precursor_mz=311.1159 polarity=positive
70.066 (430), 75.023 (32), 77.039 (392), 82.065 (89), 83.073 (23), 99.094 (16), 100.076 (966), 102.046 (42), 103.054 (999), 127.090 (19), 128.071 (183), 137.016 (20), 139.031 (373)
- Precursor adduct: [M+H]+
- Suggest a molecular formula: C15H19ClN2O3
- SMILES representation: CC(NC(=O)CN1CCCC1C(=O)O)c1ccccc1Cl
- Instrument: Bruker timsTOF Pro 2
- Collision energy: 60 eV
- Collision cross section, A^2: 173.4
